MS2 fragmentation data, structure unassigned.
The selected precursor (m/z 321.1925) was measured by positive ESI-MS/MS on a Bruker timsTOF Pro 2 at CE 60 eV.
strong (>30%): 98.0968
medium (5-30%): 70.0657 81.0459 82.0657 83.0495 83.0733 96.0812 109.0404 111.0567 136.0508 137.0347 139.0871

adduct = [M+H]+
neutral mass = 320.1848
formula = C16H24N4O3
smiles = COc1ccc(C(=O)NC2CCN(CC3CCOC3)CC2)nn1
